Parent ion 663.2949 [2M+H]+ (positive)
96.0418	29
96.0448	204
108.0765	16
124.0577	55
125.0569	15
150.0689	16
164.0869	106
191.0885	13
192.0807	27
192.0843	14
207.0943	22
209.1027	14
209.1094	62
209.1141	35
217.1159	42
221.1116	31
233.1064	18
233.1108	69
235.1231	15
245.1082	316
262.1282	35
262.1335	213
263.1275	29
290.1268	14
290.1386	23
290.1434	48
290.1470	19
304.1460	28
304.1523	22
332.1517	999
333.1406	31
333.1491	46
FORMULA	C16H18FN5O2
PRECURSOR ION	C32H37F2N10O4+
SMILES	CC(=O)NCc1cn(C2CCCN(c3cccc(F)c3)C2=O)nn1
INSTRUMENT	Bruker timsTOF Pro 2
COLLISION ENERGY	40 eV
CCS	232.3
